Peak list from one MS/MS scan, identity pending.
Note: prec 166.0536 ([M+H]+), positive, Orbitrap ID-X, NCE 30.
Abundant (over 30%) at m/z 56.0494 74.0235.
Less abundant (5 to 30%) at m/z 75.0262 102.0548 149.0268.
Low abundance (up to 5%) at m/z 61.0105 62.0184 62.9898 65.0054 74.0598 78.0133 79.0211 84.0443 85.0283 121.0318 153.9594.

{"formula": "C5H11NO3S", "smiles": "C[S+]([O-])CCC(N)C(=O)O", "reported_from": "Bombyx mori"}
